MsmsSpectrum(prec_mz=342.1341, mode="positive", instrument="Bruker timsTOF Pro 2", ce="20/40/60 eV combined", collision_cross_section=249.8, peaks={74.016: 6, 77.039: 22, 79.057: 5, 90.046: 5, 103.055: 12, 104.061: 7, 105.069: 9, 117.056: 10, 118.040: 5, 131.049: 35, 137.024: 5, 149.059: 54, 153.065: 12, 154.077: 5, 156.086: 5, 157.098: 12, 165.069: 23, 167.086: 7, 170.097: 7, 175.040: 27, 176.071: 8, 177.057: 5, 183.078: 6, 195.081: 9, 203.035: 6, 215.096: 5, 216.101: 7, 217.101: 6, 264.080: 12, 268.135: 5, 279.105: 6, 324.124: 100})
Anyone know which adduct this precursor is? [M+H]+
Write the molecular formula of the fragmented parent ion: C19H20NO5+
MS2 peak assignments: 324.124 C19H18NO4+, 175.040 C10H7O3+, 149.059 C9H9O2+, 131.049 C9H7O+, 77.039 C6H5+
Fragment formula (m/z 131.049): C9H7O+
Formula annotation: C19H19NO5
What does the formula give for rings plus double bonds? 11
Substructures: carboxylic acid, amide, benzene ring
Report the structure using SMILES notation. O=C(O)c1cccc(CCNC(=O)C2Oc3ccccc3OC2C)c1
Which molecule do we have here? 3-{2-[(3-methyl-2,3-dihydro-1,4-benzodioxin-2-yl)formamido]ethyl}benzoic acid
